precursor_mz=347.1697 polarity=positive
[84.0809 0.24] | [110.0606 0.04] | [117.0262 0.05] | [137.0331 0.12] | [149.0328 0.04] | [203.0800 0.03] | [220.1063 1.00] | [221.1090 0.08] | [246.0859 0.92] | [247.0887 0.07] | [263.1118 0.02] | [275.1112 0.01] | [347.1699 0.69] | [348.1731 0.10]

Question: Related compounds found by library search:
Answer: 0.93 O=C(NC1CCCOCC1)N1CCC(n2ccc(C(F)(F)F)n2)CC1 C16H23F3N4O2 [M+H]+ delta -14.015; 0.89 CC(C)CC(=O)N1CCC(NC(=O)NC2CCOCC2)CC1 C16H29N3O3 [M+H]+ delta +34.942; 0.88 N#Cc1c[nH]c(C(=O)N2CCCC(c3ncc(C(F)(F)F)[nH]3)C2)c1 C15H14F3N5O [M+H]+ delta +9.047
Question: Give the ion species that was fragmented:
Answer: [M+H]+
Question: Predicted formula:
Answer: C15H21F3N4O2
Question: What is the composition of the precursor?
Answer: C15H22F3N4O2+
Question: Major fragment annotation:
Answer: 246.0859 C10H11F3N3O+; 220.1063 C9H13F3N3+; 84.0809 C5H10N+
Question: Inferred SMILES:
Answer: O=C(NC1CCOCC1)N1CCC(n2ccc(C(F)(F)F)n2)CC1
Question: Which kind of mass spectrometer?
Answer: Bruker timsTOF Pro 2
Question: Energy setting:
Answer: 20/40/60 eV combined
Question: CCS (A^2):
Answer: 171.1
